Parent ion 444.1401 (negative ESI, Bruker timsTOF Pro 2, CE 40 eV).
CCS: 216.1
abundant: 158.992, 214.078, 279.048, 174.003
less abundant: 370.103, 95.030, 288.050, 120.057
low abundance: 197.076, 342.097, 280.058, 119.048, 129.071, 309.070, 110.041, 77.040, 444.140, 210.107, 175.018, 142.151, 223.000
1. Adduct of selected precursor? [M-H]-
2. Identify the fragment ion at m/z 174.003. C6H5FNO2S-
3. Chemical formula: C22H24FN3O4S
4. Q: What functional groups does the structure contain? ester, sulfonamide, benzene ring, pyrazole, aryl fluoride
5. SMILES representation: CCOC(=O)C(NS(=O)(=O)c1ccc(F)cc1)c1c(C)nn(Cc2ccccc2)c1C
